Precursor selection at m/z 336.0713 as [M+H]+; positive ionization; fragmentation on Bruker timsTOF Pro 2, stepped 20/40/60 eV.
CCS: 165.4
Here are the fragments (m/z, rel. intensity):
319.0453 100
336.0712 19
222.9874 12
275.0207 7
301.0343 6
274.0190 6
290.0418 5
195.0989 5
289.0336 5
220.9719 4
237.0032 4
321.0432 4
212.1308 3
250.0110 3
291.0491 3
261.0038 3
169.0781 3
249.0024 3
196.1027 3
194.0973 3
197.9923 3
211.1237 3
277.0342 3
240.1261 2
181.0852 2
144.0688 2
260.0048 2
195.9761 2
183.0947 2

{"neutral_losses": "H3N (ammonia) to 319.0453", "formula": "C15H18BrN3O", "smiles": "Cc1cc(Br)c(N2CCCC(CC(N)=O)C2)c(C#N)c1"}
